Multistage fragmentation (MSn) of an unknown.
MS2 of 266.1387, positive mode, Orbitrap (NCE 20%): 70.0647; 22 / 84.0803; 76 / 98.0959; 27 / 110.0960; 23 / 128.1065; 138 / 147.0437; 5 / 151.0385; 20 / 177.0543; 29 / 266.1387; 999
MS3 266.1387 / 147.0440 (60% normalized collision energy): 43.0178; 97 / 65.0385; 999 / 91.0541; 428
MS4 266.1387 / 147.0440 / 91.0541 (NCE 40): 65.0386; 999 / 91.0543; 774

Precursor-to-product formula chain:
C14H20NO4+, minus C5H13NO2 gives C9H7O2+, minus C2O2 gives C7H7+
ADDUCT	[M+H]+
FORMULA	C14H19NO4
SMILES	O1COc2ccc(OCC(O)CN3CCCC3)cc21
